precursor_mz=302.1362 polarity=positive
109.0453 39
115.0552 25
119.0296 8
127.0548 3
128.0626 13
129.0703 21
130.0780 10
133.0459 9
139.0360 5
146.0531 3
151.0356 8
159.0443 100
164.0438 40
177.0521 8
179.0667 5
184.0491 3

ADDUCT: [M+H]+
NEUTRAL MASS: 301.1290
FORMULA: C15H18F3NO2
FRAGMENTS: 164.0438 C10H6F2+, 151.0356 C9H5F2+, 130.0780 C10H10+, 129.0703 C10H9+, 109.0453 C7H6F+
SMILES: CC(OC)C(=O)NC(c1cccc(C(F)(F)F)c1)C1CC1
NAME: N-[(R)-cyclopropyl[3-(trifluoromethyl)phenyl]methyl]-2-methoxypropanamide
INSTRUMENT: Bruker timsTOF Pro 2
COLLISION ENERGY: 60 eV
CCS: 167.1
